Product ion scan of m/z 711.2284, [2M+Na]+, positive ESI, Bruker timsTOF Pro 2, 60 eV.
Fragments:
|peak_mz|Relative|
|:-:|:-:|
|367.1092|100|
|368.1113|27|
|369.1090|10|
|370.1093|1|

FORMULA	C18H20N2O3S
